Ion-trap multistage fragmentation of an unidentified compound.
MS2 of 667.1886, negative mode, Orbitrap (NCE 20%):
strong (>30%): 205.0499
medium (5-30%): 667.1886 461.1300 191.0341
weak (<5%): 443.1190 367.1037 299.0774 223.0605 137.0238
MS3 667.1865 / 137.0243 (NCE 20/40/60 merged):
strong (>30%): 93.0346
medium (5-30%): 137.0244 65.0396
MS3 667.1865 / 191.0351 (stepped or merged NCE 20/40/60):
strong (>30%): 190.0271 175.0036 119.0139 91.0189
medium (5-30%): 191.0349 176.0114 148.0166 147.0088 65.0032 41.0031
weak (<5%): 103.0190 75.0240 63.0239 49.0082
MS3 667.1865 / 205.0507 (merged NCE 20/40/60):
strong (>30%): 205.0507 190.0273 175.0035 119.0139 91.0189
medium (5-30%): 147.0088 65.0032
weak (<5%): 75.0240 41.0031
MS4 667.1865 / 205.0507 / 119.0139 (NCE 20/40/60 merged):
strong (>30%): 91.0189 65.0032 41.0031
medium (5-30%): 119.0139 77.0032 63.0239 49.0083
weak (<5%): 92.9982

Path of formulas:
C30H35O17-, minus C23H30O14 gives C7H5O3-
C30H35O17-, minus C20H28O13 gives C10H7O4-
C30H35O17-, minus C19H26O13 gives C11H9O4-, minus C4H6O2 gives C7H3O2-
Fragmented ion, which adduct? [M-H]-
Give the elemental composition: C30H36O17
Structural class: Phenylpropanoids and polyketides > Cinnamic acids and derivatives
Translate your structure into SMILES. COc1cc(C=CC(=O)OC2C(O)C(CO)OC2(CO)OC2OC(COC(=O)c3ccc(O)cc3)C(O)C(O)C2O)cc(OC)c1O
Q: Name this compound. Tenuifoliside B
Family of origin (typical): Polygalaceae
